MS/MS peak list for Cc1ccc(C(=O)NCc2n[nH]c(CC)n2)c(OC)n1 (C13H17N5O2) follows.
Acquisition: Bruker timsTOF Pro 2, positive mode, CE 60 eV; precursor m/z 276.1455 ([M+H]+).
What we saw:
>30%: 92.050 [C6H6N+]
5-30%: 65.039 79.042 [C5H5N+] 94.066 [C6H8N+] 107.037 [C4H3N4+] 120.045 [C7H6NO+] 150.055 [C8H8NO2+]
<5%: 77.039 [C6H5+]
